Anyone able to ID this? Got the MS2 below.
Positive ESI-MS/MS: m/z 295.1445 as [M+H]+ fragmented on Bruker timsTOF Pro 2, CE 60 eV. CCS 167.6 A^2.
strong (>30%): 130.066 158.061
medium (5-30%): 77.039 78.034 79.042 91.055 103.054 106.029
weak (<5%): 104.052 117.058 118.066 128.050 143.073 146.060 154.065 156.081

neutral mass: 294.1368
precursor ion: C18H19N2O2+
fragments: 158.061 C10H8NO+; 130.066 C9H8N+; 103.054 C8H7+; 91.055 C7H7+; 78.034 C5H4N+
diagnostic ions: 91.055 = benzyl/tropylium, 77.039 = phenyl
formula: C18H18N2O2
rdbe: 11
groups: methoxy, aniline nitrogen, benzene ring, pyridine, furan
smiles: COCc1ccccc1NCc1ccc(-c2cccnc2)o1
